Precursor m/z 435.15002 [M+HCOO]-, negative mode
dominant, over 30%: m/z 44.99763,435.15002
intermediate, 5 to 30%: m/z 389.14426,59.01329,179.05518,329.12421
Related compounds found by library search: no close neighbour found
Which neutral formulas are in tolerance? C11H27N4O9P (+0.6 ppm), C17H26O10 (-2.0 ppm), C12H20F2N10OS (+2.0 ppm), C12H28FN4O5PS (+4.1 ppm), C14H26F4N4S2 (-4.3 ppm); 63 CHNOPSFCl formulas within 5 ppm
Formula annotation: C17H26O10
Main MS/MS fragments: 389.14426 C17H25O10-; 59.01329 C2H3O2-; 44.99763 CHO2-
Into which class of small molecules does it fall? Lipids and lipid-like molecules > Prenol lipids
Give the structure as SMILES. CC(=O)OC1(C)CCC2(O)C=COC(OC3OC(CO)C(O)C(O)C3O)C21
What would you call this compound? reptoside
Dominant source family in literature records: Lamiaceae
Instrument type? Orbitrap ID-X
CE: 15% (normalized)
